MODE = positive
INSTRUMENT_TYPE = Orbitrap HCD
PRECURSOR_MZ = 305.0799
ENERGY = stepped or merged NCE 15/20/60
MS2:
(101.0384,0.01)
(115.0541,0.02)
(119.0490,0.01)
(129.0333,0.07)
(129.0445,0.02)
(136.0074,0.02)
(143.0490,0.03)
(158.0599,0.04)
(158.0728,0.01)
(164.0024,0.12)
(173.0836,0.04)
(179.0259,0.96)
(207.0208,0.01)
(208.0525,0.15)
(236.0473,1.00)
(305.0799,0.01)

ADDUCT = [M+H]+
FORMULA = C14H13ClN4O2
SMILES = COc1ccc(-c2ccc(CNn3cnnc3)o2)cc1Cl
